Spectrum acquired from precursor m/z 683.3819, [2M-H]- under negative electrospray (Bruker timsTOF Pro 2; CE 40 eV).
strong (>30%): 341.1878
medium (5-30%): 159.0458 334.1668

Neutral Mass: 342.1943
Formula: C20H26N2O3
Smiles: O=C(C1CCc2cccc(O)c21)N1CCC(N2CCCCC2=O)CC1
Name: 1'-(7-hydroxy-2,3-dihydro-1H-indene-1-carbonyl)-[1,4'-bipiperidin]-2-one
